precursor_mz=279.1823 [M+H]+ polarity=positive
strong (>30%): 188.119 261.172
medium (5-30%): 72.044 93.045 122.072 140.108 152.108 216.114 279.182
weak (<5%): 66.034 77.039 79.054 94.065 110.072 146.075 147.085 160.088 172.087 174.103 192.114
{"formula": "C14H22N4O2", "rdbe": "6", "smiles": "Cc1nccnc1N1CCCC(O)(CC(=O)N(C)C)C1", "instrument": "Bruker timsTOF Pro 2", "collision_energy": "stepped 20/40/60 eV", "ccs": "160.8"}
